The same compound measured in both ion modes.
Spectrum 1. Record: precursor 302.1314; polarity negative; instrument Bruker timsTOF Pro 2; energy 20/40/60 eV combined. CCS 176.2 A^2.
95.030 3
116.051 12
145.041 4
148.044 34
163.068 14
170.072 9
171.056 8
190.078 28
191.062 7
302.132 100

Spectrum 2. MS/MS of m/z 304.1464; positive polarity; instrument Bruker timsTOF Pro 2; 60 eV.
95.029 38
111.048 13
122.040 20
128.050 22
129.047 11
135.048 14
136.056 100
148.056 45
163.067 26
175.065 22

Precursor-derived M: 303.1387 from 302.1314 as [M-H]-; 303.1391 from 304.1464 as [M+H]+.
MolecularFormula: C16H18FN3O2. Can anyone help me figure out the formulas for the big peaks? from the [M-H]- precursor, 190.078 C10H9FN3-; 171.056 C10H7N2O-; 170.072 C10H8N3-; 163.068 C9H8FN2-; 95.030 C6H4F-. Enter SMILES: Cc1c(NC(=O)C(O)C2CCC2)cnn1-c1ccccc1F. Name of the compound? 2-cyclobutyl-N-[1-(2-fluorophenyl)-5-methyl-1H-pyrazol-4-yl]-2-hydroxyacetamide.
